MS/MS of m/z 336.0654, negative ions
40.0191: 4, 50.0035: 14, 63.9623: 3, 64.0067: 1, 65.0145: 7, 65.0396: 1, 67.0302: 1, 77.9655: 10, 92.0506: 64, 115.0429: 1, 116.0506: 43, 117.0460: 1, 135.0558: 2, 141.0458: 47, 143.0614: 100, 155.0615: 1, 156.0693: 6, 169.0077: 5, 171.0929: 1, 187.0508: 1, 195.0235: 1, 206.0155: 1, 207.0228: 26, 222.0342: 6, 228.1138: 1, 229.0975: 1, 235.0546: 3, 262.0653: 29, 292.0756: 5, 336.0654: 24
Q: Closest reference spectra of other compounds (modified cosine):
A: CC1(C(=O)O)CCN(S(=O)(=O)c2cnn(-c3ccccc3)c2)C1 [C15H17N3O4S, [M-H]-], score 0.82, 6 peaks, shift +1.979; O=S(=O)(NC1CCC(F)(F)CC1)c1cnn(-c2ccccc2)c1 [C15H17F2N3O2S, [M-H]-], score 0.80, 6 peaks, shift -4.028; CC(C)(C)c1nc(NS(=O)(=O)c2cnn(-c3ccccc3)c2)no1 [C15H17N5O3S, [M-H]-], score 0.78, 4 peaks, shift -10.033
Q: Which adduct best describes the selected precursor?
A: [M-H]-
Q: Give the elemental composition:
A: C14H15N3O5S
Q: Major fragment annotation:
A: 262.0653 C12H12N3O2S-; 207.0228 C9H7N2O2S-; 143.0614 C9H7N2-; 141.0458 C9H5N2-; 50.0035 C3N-
Q: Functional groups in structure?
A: carboxylic acid; sulfonamide; benzene ring; pyrazole
Q: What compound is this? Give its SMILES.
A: c1ccccc1-n1cc(S(=O)(=O)NC2(C(=O)O)CCOC2)cn1
Q: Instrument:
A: Orbitrap ID-X, MSn scans merged into one pseudo-MS2
Q: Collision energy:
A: stepped or merged NCE 20/30/40/60
